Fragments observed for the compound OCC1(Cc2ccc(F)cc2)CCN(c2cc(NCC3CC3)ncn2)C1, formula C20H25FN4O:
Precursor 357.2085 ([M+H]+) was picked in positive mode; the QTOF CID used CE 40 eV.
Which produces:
**HIGH (over 30%)** 231.161 303.162 [C16H20FN4O+] 357.210 [C20H26FN4O+]
**MID (5 to 30%)** 109.046 [C7H6F+] 177.114 315.163 [C17H20FN4O+]
**LOW (up to 5%)** 123.067 [C5H7N4+] 189.114 [C10H13N4+] 193.109 [C9H13N4O+] 247.156 [C13H19N4O+] 271.136 [C15H16FN4+] 276.152 285.151 [C16H18FN4+] 301.147 [C16H18FN4O+] 329.177 [C18H22FN4O+]
Collision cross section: 187.0
